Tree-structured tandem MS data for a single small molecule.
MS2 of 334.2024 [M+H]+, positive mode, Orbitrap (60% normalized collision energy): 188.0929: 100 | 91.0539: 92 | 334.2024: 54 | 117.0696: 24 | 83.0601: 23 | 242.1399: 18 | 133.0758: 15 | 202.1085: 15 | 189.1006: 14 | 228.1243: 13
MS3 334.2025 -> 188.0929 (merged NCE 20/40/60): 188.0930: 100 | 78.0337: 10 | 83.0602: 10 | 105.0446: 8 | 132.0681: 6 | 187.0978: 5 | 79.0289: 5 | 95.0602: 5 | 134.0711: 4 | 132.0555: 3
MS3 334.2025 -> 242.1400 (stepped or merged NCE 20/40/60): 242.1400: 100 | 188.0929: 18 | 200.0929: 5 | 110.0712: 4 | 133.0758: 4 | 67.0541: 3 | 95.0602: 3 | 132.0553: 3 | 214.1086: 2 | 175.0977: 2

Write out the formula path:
C20H24N5+ -(C11H14)-> C9H10N5+
C20H24N5+ -(C7H8)-> C13H16N5+
{"formula": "C20H23N5", "smiles": "Cc1cnn(-c2cc(N3CCC(Cc4ccccc4)CC3)ncn2)c1"}
